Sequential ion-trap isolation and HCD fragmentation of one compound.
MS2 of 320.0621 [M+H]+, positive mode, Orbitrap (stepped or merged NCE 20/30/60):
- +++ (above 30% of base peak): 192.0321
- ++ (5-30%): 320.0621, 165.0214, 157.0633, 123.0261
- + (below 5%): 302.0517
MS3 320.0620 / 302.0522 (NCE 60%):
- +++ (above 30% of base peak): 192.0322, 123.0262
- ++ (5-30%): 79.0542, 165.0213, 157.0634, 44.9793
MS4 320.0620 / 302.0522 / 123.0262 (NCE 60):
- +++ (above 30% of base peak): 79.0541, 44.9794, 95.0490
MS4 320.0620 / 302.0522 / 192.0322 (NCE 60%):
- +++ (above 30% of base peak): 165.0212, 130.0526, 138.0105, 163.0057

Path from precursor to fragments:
C15H15ClN3OS+, minus H2O gives C15H13ClN3S+, minus C8H6ClN3 gives C7H7S+
C15H15ClN3OS+, minus H2O gives C15H13ClN3S+, minus C6H6S gives C9H7ClN3+
Q: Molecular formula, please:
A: C15H14ClN3OS
Q: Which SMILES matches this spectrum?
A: OC(CCNc1ncnc2ccc(Cl)cc12)c1ccsc1
